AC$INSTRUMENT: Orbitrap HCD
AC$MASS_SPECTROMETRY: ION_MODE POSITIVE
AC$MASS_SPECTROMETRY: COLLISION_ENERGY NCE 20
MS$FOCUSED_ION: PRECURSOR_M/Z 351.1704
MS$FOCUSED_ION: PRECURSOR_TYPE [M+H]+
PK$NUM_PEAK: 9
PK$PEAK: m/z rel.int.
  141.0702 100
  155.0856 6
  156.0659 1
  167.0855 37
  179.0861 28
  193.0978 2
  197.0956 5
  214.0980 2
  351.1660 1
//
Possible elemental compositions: C21H22N2O3 (+0.2 ppm), C18H26ClF3O (+2.0 ppm), C15H28Cl2N4O (-2.6 ppm); 29 CHNOPSFCl formulas within 5 ppm
Elemental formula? C21H22N2O3
Key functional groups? amide, benzene ring
Compound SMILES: c1ccc2ccccc2c1COC1CN(C(=O)c2cc(C(C)C)on2)C1
